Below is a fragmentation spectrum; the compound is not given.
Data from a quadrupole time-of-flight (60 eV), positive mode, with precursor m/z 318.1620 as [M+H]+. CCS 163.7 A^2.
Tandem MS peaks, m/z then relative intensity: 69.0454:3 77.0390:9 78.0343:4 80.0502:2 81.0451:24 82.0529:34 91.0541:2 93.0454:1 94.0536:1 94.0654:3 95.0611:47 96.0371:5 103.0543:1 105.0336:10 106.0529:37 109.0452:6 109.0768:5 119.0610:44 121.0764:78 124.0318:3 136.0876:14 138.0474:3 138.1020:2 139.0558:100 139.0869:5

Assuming [M+H]+, what neutral mass results? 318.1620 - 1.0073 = 317.1547 Da.
formula_candidates=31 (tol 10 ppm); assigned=C17H20FN3O2; error=+2.4 ppm; rdbe=9
Peak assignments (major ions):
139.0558 C8H8FO+, loss of C9H13N3O
121.0764 C7H9N2+, loss of C10H12FNO2
106.0529 C6H6N2+, loss of C11H15FNO2
82.0529 C4H6N2+, loss of C13H15FNO2
81.0451 C4H5N2+, loss of C13H16FNO2
Output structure COc1ccc(CCC(=O)NC2CCc3nccn3C2)cc1F, formula C17H20FN3O2.
